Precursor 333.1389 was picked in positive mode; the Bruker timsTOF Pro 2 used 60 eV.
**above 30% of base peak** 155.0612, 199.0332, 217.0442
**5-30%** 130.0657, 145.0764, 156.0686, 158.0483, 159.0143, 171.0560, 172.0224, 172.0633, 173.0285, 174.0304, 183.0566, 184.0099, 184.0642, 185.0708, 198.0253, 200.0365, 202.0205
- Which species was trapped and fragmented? [M+H]+
- Proposed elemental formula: C16H20N4O2S
- Structure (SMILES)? Cc1cc(-c2ncccc2NC(=O)NC(C)C(=O)N(C)C)cs1
